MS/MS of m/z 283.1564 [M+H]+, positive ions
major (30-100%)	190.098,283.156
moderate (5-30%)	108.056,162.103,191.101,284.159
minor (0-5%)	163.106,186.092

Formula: C16H18N4O
Smiles: O=C(Nc1ccccc1)C1CCN(c2cnccn2)CC1
Instrument: Bruker timsTOF Pro 2
Collision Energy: 20 eV
Ccs: 167.3
